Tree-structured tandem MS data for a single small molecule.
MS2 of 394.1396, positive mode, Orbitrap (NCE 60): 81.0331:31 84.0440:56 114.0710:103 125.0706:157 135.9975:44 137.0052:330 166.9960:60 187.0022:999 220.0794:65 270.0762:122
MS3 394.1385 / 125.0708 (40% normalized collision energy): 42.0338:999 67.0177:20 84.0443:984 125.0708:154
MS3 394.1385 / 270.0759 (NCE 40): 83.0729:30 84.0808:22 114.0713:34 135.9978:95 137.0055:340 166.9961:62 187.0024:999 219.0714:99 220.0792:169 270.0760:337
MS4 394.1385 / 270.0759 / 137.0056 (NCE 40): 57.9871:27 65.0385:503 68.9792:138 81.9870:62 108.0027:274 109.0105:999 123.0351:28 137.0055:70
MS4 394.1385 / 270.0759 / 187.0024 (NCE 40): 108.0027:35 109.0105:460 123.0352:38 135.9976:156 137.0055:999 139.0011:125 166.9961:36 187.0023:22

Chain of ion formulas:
C19H22F2N3O2S+, minus C13H13F2NOS gives C6H9N2O+
C19H22F2N3O2S+, minus C6H8N2O gives C13H14F2NOS+, minus C6H9F2N gives C7H5OS+
C19H22F2N3O2S+, minus C6H8N2O gives C13H14F2NOS+, minus C5H9N gives C8H5F2OS+
adduct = [M+H]+
formula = C19H21F2N3O2S
smiles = C1CCN(C(=O)c2ccccc2SC(F)F)CC1Oc1cc(C)nc(C)n1
